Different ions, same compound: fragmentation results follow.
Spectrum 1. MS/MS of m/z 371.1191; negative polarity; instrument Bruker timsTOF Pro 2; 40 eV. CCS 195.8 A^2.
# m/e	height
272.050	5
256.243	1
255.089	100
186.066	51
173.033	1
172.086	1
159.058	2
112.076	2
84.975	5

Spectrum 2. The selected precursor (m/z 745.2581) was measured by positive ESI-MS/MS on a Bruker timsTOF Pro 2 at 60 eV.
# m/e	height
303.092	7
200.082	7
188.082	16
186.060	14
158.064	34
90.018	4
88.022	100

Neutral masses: 372.1264 from 371.1191 as [M-H]-, 372.1254 from 745.2581 as [2M+H]+.
Q: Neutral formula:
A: C18H20N4O3S
Q: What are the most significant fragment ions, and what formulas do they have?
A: from the [M-H]- precursor, 272.050 C13H10N3O2S-; 255.089 C13H11N4O2-; 186.066 C10H8N3O-; 84.975 C3HOS-
Q: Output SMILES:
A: CCCC(=O)N1CSCC1C(=O)Nc1ccc(Oc2ncccn2)cc1
